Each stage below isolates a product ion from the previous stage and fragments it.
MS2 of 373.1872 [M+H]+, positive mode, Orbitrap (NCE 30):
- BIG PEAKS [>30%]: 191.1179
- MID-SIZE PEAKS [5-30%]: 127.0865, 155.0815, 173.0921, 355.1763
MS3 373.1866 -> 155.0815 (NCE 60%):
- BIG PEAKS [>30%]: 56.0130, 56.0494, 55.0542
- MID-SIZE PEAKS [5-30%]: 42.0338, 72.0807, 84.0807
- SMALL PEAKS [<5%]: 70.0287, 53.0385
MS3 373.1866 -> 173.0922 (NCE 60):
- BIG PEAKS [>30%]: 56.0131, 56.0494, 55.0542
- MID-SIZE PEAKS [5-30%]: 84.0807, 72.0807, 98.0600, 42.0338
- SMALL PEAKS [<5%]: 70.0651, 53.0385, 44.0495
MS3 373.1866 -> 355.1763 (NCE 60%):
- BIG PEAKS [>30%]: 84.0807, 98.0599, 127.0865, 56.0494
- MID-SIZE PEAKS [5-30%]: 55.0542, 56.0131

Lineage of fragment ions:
C19H25N4O4+ -(C12H14N2O2)-> C7H11N2O2+
C19H25N4O4+ -(H2O)-> C19H23N4O3+
Question: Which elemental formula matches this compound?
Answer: C19H24N4O4
Question: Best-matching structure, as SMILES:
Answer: CCC1(C)NC(=O)N(CC(=O)Nc2ccc3c(c2)CCCN3C(C)=O)C1=O
